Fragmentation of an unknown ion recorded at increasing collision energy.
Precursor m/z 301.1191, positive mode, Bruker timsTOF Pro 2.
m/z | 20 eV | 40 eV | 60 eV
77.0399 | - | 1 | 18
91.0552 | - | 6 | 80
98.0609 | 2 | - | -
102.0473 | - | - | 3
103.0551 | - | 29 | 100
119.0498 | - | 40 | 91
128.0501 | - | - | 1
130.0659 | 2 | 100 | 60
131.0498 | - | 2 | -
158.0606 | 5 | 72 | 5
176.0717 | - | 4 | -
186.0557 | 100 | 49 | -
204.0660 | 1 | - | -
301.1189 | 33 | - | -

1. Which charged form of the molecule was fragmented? [M+H]+
2. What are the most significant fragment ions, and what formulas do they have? 186.0557 C11H8NO2+, 158.0606 C10H8NO+, 130.0659 C9H8N+, 91.0552 C7H7+, 77.0399 C6H5+
3. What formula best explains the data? C16H16N2O4
4. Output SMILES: Cc1ccc(-c2ocnc2C(=O)N2CCC(C(=O)O)C2)cc1
